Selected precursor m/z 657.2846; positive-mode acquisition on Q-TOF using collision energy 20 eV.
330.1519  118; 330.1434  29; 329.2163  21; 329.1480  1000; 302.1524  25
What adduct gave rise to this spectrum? [2M+H]+
Formula: C16H19F3N2O2
